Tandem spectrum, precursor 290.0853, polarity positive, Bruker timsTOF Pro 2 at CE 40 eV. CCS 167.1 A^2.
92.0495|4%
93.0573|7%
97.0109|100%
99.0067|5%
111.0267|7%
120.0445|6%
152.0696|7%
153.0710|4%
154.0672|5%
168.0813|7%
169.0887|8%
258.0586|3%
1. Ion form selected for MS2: [M+H]+
2. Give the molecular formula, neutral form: C15H15NO3S
3. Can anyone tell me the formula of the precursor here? C15H16NO3S+
4. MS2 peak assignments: 111.0267 C6H7S+, 97.0109 C5H5S+, 93.0573 C6H7N+
5. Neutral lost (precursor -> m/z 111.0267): C9H9NO3
6. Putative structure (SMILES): C(=O)(CCc1cccs1)Nc1cccc(C(=O)OC)c1
